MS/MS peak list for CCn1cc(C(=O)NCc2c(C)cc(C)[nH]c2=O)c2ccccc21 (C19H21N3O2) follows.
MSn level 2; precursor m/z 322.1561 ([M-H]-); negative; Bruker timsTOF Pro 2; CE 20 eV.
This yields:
<peaks>
122.061: 7
134.062: 17
187.088: 100
322.156: 34
</peaks>
Ion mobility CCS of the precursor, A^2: 187.2
